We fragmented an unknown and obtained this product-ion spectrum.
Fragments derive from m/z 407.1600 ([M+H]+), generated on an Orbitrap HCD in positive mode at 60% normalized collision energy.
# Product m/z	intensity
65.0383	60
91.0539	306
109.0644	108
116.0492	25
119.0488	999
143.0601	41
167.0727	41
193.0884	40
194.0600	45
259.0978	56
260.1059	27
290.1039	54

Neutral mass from [M+H]+: 407.1600 - 1.0073 = 406.1527 Da.
Of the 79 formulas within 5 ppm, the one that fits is C24H18N6O (-3.7 ppm, RDBE 19).
Observed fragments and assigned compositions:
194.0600 C13H8NO+, loss of C11H11N5
193.0884 C14H11N+, loss of C10H8N5O
167.0727 C12H9N+, loss of C12H10N5O
119.0488 C8H7O+, loss of C16H12N6
91.0539 C7H7+, loss of C17H12N6O
Fragments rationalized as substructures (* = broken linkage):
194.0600 *c1ccc(NC(=O)c2ccccc2*)cc1
119.0488 *C(=O)c1ccccc1C
91.0539 *c1ccccc1C
Annotation: Cc1ccccc1C(=O)Nc1ccc(-c2ccc3nnc(-c4ccccn4)n3n2)cc1, C24H18N6O
